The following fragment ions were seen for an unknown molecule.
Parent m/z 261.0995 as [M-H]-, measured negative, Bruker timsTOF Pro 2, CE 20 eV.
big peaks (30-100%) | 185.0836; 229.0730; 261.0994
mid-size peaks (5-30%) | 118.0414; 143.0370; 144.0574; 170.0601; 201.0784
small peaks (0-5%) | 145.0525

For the [M-H]- case the neutral comes to 261.0995 + 1.0073 = 262.1068 Da.
For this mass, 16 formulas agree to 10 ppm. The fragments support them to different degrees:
C12H14N4O3 +0.7 ppm, 100%
C9H15FN4O4 -3.7 ppm, 94%
C10H19N2O4P -5.6 ppm, 100%
C11H19ClN2O3 -6.3 ppm, 97%
Coverage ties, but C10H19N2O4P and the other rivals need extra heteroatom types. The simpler C12H14N4O3 is right (+0.7 ppm; RDBE 8).
The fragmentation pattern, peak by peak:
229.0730 C11H9N4O2-, loss of methanol (CH4O)
201.0784 C10H9N4O-, loss of C2H4O2
185.0836 C10H9N4-, loss of C2H4O3
143.0370 C7H3N4-, loss of C5H10O3
118.0414 C6H4N3-, loss of C6H9NO3
Possible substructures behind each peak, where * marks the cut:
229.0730 *C(=O)C(C)(C)NC(=O)c1ccnc2[nH]cnc12
201.0784 *C(C)(C)NC(=O)c1ccnc2[nH]cnc12
118.0414 *c1ccnc2[nH]cnc12
Output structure COC(=O)C(C)(C)NC(=O)c1ccnc2[nH]cnc12, formula C12H14N4O3.
